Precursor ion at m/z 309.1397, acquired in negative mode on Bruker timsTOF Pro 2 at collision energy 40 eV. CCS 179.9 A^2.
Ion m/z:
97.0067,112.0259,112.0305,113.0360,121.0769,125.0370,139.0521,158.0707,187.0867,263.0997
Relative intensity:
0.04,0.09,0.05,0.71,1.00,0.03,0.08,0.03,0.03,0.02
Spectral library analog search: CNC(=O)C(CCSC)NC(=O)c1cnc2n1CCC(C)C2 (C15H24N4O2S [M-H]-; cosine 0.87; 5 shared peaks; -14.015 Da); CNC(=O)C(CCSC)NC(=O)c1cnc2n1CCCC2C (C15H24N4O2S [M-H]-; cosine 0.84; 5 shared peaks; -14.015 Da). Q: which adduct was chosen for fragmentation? [M-H]-. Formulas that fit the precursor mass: C14H22N4O2S (+2.0 ppm), C10H22N4O7 (-6.0 ppm), C16H23ClN2O2 (+7.0 ppm); 30 CHNOPSFCl formulas within 10 ppm. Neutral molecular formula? C14H22N4O2S. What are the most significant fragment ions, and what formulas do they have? 121.0769 C7H9N2-; 113.0360 C4H5N2O2-; 112.0259 C4H4N2O2-. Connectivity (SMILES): CNC(=O)C(CCSC)NC(=O)c1cnc2n1CCCC2.
